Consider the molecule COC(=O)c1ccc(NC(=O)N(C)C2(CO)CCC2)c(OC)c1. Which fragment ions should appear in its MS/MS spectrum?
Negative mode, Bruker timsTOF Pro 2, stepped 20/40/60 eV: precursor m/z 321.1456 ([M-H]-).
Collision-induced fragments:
High (30-100%) | 106.0299, 150.0199, 165.0434, 180.0665
Low (0-5%) | 321.1455
